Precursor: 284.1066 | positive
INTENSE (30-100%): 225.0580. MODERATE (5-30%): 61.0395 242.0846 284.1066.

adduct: [M+H]+
candidate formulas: C12H17N3O3S (+0.9 ppm), C11H19ClFNO4 (+2.3 ppm), C7H12F3N7O2 (-4.0 ppm), C10H22NO4PS (-4.9 ppm); 16 CHNOPSFCl formulas within 5 ppm
formula: C12H17N3O3S
precursor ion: C12H18N3O3S+
fragments: 225.0580 C11H13O3S+
rdbe: 6
class: Lipids and lipid-like molecules > Prenol lipids > Monoterpenoids
smiles: CC(C)c1ccc(C(=O)N=C(N)N)cc1S(C)(=O)=O
instrument: Orbitrap ID-X
collision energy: 30% (normalized)
